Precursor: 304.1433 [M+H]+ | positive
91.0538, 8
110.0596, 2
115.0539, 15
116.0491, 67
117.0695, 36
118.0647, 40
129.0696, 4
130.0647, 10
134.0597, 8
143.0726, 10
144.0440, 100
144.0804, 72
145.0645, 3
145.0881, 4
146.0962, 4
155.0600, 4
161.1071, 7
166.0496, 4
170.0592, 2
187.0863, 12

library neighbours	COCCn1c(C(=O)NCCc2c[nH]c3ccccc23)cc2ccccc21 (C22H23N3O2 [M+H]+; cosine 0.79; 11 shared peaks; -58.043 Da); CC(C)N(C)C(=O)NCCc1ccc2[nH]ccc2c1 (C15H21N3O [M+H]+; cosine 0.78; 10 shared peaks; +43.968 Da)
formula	C19H17N3O
rdbe	13
smiles	O=C(NN=C1CCCc2ccccc21)c1c[nH]c2ccccc12
instrument	Orbitrap ID-X
collision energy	NCE 60
